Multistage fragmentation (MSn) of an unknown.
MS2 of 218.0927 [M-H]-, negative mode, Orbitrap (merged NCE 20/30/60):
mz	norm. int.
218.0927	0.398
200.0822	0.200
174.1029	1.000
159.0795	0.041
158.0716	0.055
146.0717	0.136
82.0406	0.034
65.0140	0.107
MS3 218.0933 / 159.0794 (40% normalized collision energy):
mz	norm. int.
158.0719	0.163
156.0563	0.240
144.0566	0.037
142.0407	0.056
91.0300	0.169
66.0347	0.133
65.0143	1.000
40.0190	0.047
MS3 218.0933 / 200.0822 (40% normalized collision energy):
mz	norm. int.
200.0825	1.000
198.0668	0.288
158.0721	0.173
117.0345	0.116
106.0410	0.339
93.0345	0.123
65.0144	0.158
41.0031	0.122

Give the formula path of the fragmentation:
C11H12N3O2-, minus C2H3O2 gives C9H9N3-
C11H12N3O2-, minus H2O gives C11H10N3O-
Formula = C11H13N3O2
Smiles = Cc1nc2ccnn2c(C)c1CCC(=O)O
